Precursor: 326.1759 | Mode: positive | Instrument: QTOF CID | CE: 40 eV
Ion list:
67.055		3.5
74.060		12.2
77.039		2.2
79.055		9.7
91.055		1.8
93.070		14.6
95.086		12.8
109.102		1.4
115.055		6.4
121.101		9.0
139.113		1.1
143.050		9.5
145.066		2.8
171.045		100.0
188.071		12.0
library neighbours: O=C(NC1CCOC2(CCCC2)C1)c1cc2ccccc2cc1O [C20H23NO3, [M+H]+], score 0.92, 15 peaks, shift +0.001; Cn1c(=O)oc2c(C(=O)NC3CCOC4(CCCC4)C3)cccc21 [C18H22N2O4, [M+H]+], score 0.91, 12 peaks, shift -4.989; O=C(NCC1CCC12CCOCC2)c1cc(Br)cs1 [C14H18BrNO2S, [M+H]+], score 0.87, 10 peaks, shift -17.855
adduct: [M+H]+
neutral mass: 325.1678
candidate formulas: C20H23NO3 (+2.6 ppm), C18H20FN5 (-5.1 ppm), C14H24N5O2P (+5.7 ppm), C13H28FN3OS2 (+8.7 ppm); 29 CHNOPSFCl formulas within 10 ppm
formula: C20H23NO3
smiles: O=C(NC1CCOC2(CCCC2)C1)c1ccc2ccccc2c1O
name: 1-hydroxy-N-{6-oxaspiro[4.5]decan-9-yl}naphthalene-2-carboxamide
